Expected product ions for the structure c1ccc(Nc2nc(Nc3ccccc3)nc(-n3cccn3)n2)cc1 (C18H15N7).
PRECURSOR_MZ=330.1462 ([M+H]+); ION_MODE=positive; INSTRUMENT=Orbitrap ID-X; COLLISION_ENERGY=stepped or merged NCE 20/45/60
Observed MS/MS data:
dominant (>30%): 144.0552; 262.1085; 330.1456
intermediate (5-30%): 69.0444; 119.0600; 220.0868
minor (<5%): 95.0487; 170.0711
